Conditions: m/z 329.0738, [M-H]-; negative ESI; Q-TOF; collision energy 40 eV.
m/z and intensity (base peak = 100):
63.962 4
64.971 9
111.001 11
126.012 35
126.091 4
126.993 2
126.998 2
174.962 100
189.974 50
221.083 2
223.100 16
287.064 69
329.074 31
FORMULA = C14H19ClN2O3S
SMILES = CC(=O)N1CCC(CNS(=O)(=O)c2cccc(Cl)c2)CC1
NAME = N-[(1-acetylpiperidin-4-yl)methyl]-3-chlorobenzene-1-sulfonamide
